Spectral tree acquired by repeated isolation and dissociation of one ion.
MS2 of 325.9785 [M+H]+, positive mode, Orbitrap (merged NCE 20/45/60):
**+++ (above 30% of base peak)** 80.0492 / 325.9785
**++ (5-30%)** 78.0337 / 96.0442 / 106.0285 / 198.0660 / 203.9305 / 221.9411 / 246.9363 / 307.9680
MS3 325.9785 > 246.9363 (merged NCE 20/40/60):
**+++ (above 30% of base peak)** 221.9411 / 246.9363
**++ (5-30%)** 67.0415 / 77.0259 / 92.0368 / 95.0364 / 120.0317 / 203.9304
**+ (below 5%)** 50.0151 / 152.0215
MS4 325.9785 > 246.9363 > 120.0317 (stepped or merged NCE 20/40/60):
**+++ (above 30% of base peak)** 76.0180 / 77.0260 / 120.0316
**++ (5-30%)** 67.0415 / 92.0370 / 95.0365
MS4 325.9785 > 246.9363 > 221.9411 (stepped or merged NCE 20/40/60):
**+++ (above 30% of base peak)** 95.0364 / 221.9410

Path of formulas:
C11H9IN3O+ -(C5H5N)-> C6H4IN2O+ -(I)-> C6H4N2O+
Which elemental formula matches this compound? C11H8IN3O
Please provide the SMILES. O=C(Nc1ccc(I)cn1)c1cccnc1
